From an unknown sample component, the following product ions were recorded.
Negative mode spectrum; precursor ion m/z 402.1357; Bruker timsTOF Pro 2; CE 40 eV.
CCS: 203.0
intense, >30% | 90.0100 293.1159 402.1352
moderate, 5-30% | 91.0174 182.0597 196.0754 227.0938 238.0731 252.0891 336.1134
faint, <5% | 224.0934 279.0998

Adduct [M-H]- -> M = 402.1357 + 1.0073 = 403.1430 Da
Accurate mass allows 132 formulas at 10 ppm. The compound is C17H21N7O3S (+0.8 ppm, 11 rings plus double bonds).
Fragment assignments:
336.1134 C14H18N5O3S-, loss of C3H2N2
293.1159 C15H13N6O-, loss of C2H7NO2S
279.0998 C14H11N6O-, loss of C3H9NO2S
252.0891 C13H10N5O-, loss of C4H10N2O2S
227.0938 C12H11N4O-, loss of C5H9N3O2S
90.0100 C4N3-, loss of C13H20N4O3S
Suggested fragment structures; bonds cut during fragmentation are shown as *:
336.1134 *c1cnn(-c2ccc(C(=O)N3CCN(S(*)(=O)=O)CC3)cc2)c1N
293.1159 *N1CCN(C(=O)c2ccc(-n3ncc(C#N)c3N)cc2)CC1
90.0100 *c1c(C#N)cnn1*
We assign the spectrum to 4-[4-(5-amino-4-cyano-1H-pyrazol-1-yl)benzoyl]-N,N-dimethylpiperazine-1-sulfonamide, formula C17H21N7O3S, SMILES CN(C)S(=O)(=O)N1CCN(C(=O)c2ccc(-n3ncc(C#N)c3N)cc2)CC1.
